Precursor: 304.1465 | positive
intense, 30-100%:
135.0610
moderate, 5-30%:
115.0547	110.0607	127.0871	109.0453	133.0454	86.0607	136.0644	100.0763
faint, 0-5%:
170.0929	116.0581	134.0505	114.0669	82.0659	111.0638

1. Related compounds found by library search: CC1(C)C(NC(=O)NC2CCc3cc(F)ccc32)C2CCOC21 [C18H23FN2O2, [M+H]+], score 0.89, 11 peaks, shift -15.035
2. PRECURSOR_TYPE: [M+H]+
3. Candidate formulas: C13H19F2N3O3 (-0.7 ppm), C16H18FN3O2 (+3.0 ppm), C16H21N3OS (-4.3 ppm), C12H24ClF2NO3 (-6.8 ppm); 28 CHNOPSFCl formulas within 10 ppm
4. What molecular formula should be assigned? C16H18FN3O2
5. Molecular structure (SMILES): n1oc(CC)c(NC(=O)NC2CCc3cc(F)ccc32)c1C
6. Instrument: Bruker timsTOF Pro 2
7. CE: 20/40/60 eV combined
8. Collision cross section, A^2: 173.5
